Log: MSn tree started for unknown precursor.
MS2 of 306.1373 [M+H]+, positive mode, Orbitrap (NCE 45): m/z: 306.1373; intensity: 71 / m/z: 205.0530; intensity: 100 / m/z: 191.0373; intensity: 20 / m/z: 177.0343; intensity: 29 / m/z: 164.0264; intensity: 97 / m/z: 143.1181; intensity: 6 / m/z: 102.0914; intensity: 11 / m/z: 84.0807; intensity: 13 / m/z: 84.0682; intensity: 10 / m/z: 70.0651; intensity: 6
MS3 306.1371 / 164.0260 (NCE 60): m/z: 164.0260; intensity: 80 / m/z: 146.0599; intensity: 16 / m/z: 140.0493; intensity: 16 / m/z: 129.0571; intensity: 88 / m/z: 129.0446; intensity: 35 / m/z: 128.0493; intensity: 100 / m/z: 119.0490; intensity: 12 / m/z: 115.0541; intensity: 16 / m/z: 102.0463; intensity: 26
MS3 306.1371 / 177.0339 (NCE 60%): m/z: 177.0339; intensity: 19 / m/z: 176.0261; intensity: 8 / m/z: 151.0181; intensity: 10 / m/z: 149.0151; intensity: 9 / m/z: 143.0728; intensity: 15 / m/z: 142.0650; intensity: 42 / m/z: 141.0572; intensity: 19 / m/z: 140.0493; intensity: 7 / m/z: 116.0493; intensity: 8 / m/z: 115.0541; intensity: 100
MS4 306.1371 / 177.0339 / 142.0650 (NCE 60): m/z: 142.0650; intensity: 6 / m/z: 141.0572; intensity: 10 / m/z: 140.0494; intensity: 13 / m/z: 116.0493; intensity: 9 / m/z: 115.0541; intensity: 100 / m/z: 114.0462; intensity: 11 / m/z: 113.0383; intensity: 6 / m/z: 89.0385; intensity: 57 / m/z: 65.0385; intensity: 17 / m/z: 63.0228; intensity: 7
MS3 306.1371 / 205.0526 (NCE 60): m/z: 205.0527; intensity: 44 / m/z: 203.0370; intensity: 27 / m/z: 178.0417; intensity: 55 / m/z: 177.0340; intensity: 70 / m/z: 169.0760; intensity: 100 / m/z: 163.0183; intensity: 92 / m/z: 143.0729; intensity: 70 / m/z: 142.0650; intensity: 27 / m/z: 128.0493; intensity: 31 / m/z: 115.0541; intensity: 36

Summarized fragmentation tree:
C16H21ClN3O+, minus C7H14N2O gives C9H7ClN+
C16H21ClN3O+, minus C5H11NO gives C11H10ClN2+
{"formula": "C16H20ClN3O", "smiles": "OCCCN1CCN(c2ccnc3cc(Cl)ccc23)CC1"}
